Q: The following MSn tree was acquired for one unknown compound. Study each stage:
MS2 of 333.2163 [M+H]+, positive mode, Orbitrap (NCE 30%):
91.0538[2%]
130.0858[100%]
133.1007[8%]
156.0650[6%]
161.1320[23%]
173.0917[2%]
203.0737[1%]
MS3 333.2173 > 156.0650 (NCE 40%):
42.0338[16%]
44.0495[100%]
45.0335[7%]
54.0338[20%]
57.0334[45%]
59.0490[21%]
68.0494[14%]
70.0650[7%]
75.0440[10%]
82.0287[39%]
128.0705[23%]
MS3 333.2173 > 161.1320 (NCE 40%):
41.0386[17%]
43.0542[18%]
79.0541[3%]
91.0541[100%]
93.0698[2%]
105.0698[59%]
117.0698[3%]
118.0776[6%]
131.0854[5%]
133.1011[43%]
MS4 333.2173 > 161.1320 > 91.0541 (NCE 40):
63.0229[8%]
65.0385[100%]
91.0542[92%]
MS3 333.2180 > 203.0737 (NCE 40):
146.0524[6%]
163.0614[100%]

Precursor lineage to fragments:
C19H29N2O3+ -(C12H19N)-> C7H10NO3+
C19H29N2O3+ -(C7H12N2O3)-> C12H17+
{"formula": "C19H28N2O3", "smiles": "CCC(NC(=O)N1CC2COCC(C1)O2)c1ccc(C(C)C)cc1"}
